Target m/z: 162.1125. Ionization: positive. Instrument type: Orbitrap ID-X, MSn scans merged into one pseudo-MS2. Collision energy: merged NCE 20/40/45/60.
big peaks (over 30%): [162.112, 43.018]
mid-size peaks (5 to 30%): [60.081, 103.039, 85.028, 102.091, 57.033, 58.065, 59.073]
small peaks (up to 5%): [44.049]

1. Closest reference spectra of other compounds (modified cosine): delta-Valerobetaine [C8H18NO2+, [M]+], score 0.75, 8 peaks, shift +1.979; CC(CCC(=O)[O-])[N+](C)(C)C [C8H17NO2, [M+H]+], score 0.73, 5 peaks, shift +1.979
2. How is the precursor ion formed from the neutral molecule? [M]+
3. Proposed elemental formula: C7H16NO3+
4. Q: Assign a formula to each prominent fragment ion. 103.039 C4H7O3+, 102.091 C5H12NO+, 85.028 C4H5O2+, 60.081 C3H10N+, 43.018 C2H3O+
5. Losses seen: C3H9N (trimethylamine) to 103.039; C2H4O2 (acetic acid) to 102.091
6. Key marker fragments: 85.028 = acylcarnitine marker; 60.081 = protonated trimethylamine; 58.065 = dimethyliminium
7. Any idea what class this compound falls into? Quaternary ammonium salts
8. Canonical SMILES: C(C(=O)O)C(O)C[N+](C)(C)C
9. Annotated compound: L-carnitine
10. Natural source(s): Homo sapiens, Caenorhabditis elegans
